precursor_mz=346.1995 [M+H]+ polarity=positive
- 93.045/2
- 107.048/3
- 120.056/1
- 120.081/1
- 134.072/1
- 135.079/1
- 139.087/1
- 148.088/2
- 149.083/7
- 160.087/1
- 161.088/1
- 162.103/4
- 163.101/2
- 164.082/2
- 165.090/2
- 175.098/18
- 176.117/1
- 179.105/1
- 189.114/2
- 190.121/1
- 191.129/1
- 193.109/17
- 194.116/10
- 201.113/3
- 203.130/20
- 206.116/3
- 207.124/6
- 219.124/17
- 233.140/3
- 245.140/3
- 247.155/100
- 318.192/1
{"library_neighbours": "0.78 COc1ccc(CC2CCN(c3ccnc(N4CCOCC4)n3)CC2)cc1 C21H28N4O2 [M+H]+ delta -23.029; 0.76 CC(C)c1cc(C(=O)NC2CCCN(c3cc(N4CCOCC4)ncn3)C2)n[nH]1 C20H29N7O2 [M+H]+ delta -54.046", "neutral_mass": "345.1913", "formula": "C16H23N7O2", "precursor_ion": "C16H24N7O2+", "fragments": "247.155 C13H19N4O+, 219.124 C11H15N4O+, 207.124 C10H15N4O+, 203.130 C11H15N4+, 193.109 C9H13N4O+, 175.098 C9H11N4+, 162.103 C9H12N3+, 149.083 C7H9N4+", "smiles": "OCc1cn(C2CCCN(c3ccnc(N4CCOCC4)n3)C2)nn1", "instrument": "Bruker timsTOF Pro 2", "collision_energy": "40 eV", "ccs": "175.8"}
